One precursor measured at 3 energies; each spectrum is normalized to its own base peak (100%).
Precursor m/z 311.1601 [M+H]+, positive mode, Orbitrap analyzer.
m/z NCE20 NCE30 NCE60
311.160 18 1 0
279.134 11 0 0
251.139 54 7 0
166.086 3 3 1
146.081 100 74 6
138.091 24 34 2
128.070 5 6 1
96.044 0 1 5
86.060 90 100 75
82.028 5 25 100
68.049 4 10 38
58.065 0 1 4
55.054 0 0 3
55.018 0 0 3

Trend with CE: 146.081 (C6H12NO3+) dominant early, 82.028 (C4H4NO+) dominant late.
FRAGMENTS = 279.134 C14H19N2O4+, 251.139 C13H19N2O3+, 146.081 C6H12NO3+, 138.091 C8H12NO+, 86.060 C4H8NO+, 82.028 C4H4NO+, 68.049 C4H6N+
FORMULA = C15H22N2O5
SMILES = COC(=O)C1CC(O)CN1C(=O)C(c1cc(C)no1)C(C)C
